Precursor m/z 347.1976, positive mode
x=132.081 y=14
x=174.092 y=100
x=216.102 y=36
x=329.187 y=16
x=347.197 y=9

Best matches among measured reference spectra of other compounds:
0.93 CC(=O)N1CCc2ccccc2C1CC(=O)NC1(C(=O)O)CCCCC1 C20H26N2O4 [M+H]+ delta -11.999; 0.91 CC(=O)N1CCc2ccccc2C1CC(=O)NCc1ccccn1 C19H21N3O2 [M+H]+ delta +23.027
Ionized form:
[M+NH4]+
Formula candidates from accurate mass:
C11H25ClFN5O3 (+2.4 ppm), C17H20FN5O (-4.3 ppm), C14H23F4NO3 (+7.2 ppm); 36 CHNOPSFCl formulas within 10 ppm
Formula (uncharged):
C17H20FN5O
Identify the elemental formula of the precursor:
C17H24FN6O+
Give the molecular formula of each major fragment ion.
216.102 C11H12N4O+; 174.092 C11H12NO+
SMILES:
n1ccc(N2CC(F)CC2CN(C)C(=O)Cc2cccnc2)nc1
MS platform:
Bruker timsTOF Pro 2
Which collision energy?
20 eV
CCS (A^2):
186.0
